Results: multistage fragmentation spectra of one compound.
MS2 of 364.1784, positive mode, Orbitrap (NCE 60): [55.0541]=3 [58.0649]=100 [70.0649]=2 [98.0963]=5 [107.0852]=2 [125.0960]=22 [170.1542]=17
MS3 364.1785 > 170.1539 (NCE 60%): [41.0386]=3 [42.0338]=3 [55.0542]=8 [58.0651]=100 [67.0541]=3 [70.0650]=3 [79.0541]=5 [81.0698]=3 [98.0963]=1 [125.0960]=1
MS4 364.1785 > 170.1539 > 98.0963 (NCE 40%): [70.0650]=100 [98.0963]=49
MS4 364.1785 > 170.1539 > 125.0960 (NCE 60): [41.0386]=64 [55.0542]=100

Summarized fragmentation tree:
C19H27ClN3O2+ -(C9H7ClN2O)-> C10H20NO+ -(C4H8O)-> C6H12N+
C19H27ClN3O2+ -(C9H7ClN2O)-> C10H20NO+ -(C2H7N)-> C8H13O+
Q: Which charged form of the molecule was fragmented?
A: [M+H]+
Q: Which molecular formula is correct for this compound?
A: C19H26ClN3O2
Q: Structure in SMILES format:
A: c1cc(Cl)cc(-c2noc(CCN3CCCC(CO)(C(C)C)C3)n2)c1
